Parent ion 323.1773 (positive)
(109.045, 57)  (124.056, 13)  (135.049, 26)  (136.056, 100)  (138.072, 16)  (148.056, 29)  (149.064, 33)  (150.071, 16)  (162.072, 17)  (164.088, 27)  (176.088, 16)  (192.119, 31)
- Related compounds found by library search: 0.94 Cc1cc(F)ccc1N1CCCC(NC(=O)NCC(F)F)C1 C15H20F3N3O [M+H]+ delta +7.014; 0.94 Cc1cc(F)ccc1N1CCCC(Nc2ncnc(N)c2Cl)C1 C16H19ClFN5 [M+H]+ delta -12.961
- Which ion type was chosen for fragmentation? [M+H]+
- Molecular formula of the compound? C17H23FN2O3
- Structure, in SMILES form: N(C(=O)C1COCCO1)C1CCCN(c2ccc(F)cc2C)C1
- Assigned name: N-[1-(4-fluoro-2-methylphenyl)piperidin-3-yl]-1,4-dioxane-2-carboxamide
- MS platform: Bruker timsTOF Pro 2
- CE: 60 eV
- Collision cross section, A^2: 175.2
